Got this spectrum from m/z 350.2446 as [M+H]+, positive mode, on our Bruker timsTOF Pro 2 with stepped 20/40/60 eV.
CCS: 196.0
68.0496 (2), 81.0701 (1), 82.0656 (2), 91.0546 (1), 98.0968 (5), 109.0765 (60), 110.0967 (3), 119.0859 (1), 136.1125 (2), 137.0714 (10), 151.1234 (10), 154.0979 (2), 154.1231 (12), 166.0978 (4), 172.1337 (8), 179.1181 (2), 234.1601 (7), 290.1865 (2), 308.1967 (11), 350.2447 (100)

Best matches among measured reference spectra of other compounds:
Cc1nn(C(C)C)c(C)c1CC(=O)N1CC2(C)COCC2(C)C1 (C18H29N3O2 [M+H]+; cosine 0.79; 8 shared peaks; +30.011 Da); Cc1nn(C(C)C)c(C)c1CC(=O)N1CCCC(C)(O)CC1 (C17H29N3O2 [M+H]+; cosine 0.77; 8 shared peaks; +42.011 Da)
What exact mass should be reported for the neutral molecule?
349.2365
Formula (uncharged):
C19H31N3O3
Loss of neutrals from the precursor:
C3H6 (propene) to 308.1967
Structural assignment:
CC(C)n1nc(C)c(CC(=O)N2CCC3(CC2)CC(O)CCO3)c1C
